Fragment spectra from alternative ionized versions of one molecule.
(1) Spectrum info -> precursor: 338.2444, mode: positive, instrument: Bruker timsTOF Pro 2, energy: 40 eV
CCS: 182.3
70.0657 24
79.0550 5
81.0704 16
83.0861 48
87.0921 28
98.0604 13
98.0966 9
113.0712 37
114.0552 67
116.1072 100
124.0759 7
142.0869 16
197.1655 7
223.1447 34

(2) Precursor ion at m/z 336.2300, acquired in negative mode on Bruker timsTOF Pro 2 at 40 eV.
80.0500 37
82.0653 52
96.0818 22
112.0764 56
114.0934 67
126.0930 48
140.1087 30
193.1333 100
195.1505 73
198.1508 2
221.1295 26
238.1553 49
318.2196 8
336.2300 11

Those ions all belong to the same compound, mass 337.2371 from 338.2444 as [M+H]+, 337.2373 from 336.2300 as [M-H]-.
- Top-ranked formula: C18H31N3O3
- Annotate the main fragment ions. from the [M+H]+ precursor, 223.1447 C12H19N2O2+; 116.1072 C6H14NO+; 114.0552 C5H8NO2+; 113.0712 C5H9N2O+; 83.0861 C6H11+
- Proposed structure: O=C(C1CCCCC1)N1CCC(NC(=O)N2CCCC2CCO)C1
